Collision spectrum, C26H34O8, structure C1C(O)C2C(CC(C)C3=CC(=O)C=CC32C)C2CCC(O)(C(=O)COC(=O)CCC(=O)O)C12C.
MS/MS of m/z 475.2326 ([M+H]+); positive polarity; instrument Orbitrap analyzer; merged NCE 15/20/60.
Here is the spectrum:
{55.0176; 26 | 73.0281; 33 | 101.0232; 91 | 105.0696; 34 | 121.0644; 58 | 135.0804; 100 | 159.0803; 39 | 161.0962; 99 | 185.0963; 56 | 211.1123; 52 | 253.1595; 51 | 279.1758; 28 | 303.1758; 31 | 321.1863; 78 | 339.1965; 55 | 457.2250; 28}
